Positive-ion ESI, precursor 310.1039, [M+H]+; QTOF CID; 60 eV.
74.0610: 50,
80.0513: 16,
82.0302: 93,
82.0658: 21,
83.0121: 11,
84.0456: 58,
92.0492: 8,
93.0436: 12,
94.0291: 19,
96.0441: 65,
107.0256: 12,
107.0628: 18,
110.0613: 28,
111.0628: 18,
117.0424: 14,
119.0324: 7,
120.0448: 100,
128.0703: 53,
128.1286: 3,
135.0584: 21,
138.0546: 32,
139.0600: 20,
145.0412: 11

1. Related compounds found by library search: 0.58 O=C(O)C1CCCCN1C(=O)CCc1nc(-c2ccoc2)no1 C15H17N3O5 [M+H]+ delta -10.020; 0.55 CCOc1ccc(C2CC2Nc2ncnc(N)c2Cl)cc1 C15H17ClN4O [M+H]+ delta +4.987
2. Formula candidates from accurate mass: C13H15N3O6 (+1.7 ppm), C16H14F3NO2 (-3.4 ppm), C9H14F3N7S (-5.6 ppm); 49 CHNOPSFCl formulas within 10 ppm
3. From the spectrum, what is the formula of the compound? C13H15N3O6
4. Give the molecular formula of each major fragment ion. 120.0448 C7H6NO+, 96.0441 C5H6NO+, 82.0302 C4H4NO+
5. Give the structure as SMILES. CC(O)(CNC(=O)CCc1nc(-c2ccco2)no1)C(=O)O
